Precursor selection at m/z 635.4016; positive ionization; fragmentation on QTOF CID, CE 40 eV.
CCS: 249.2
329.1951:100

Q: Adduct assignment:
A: [2M+Na]+
Q: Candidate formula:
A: C16H26N4O2
